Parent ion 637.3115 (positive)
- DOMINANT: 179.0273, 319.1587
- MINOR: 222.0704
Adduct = [2M+H]+
Formula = C16H22N4OS
Smiles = Cc1nn(C)c2sc(C(=O)N3CCN(CC4CC4)CC3)cc12
Instrument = Bruker timsTOF Pro 2
Collision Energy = 20/40/60 eV combined
Ccs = 257.7
